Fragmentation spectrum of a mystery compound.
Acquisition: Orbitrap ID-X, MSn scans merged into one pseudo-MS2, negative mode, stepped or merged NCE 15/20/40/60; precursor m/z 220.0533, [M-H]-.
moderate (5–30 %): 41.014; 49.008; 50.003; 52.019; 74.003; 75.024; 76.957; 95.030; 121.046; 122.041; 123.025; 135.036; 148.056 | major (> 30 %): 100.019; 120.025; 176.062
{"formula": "C10H8FN3O2", "smiles": "O=C(O)c1cn(Cc2cccc(F)c2)nn1", "name": "1-(3-fluorobenzyl)-1H-1,2,3-triazole-4-carboxylic acid"}
